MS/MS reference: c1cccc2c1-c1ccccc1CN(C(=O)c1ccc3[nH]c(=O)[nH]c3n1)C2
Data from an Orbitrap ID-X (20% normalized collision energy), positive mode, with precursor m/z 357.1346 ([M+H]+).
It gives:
strong (>30%): 179.0857 [C14H11+]
medium (5-30%): 357.1347 [C21H17N4O2+] 191.0567 [C8H7N4O2+] 196.1123 [C14H14N+]
